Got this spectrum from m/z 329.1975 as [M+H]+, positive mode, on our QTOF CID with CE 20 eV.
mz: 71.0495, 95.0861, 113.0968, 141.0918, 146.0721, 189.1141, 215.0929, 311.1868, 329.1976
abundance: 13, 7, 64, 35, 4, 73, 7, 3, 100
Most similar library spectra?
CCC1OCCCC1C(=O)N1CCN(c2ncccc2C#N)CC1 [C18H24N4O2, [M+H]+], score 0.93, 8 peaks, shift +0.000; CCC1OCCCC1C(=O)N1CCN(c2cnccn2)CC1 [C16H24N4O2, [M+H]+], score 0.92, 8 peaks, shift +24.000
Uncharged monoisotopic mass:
328.1899
Which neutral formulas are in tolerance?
C18H24N4O2 (+0.9 ppm), C13H27F3N4S (-1.9 ppm), C10H28N6O4S (+2.9 ppm), C16H29N2O3P (-4.1 ppm), C12H26F2N4O4 (-6.1 ppm); 30 CHNOPSFCl formulas within 10 ppm
What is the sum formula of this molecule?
C18H24N4O2
Fragment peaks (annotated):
311.1868 C18H23N4O+; 215.0929 C11H11N4O+; 189.1141 C10H13N4+; 146.0721 C8H8N3+; 141.0918 C8H13O2+; 113.0968 C7H13O+; 95.0861 C7H11+; 71.0495 C4H7O+
Identify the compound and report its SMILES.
CCC1OCCCC1C(=O)N1CCN(c2ccc(C#N)cn2)CC1
